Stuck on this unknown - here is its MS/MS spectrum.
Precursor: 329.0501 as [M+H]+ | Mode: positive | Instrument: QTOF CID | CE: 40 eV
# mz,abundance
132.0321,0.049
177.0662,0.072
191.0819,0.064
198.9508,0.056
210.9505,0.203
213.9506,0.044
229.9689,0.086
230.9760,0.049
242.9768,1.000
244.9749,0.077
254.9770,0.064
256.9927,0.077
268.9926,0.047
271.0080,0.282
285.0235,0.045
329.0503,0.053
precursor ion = C13H18BrN2O3+
fragments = 271.0080 C10H12BrN2O2+, 256.9927 C9H10BrN2O2+, 254.9770 C9H8BrN2O2+, 242.9768 C8H8BrN2O2+, 229.9689 C7H7BrN2O2+, 210.9505 C7H4BrN2O+, 191.0819 C10H11N2O2+, 177.0662 C9H9N2O2+
formula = C13H17BrN2O3
smiles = COC(=O)c1ccnc(N2CCCOC(C)C2)c1Br
